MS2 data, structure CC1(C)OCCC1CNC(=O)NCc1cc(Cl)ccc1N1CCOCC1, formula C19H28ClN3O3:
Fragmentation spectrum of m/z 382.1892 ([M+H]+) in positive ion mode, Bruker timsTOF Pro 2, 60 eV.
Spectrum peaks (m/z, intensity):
intense (> 30 %): 117.0576 [C8H7N+]	131.0734 [C9H9N+]	144.0814 [C10H10N+]	145.0891 [C10H11N+]	152.0268 [C8H7ClN+]	154.0426 [C8H9ClN+]	180.0582 [C10H11ClN+]	182.0740 [C10H13ClN+]	210.0689 [C11H13ClNO+]. moderate (5–30 %): 125.0157 [C7H6Cl+]	130.0654 [C9H8N+]	146.0961 [C10H12N+]	166.0425 [C9H9ClN+]	167.0499	168.0578 [C9H11ClN+].
CCS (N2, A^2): 194.8
